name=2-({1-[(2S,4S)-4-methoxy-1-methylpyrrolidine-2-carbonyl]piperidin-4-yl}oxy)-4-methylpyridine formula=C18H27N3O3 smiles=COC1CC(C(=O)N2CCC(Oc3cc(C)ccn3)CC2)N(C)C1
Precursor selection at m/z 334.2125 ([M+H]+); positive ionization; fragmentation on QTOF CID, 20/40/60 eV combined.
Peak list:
LARGE (30-100%):
82.0658 [C5H8N+] 114.0923 [C6H12NO+] 334.2127 [C18H28N3O3+]
MEDIUM (5-30%):
225.1605 [C12H21N2O2+]
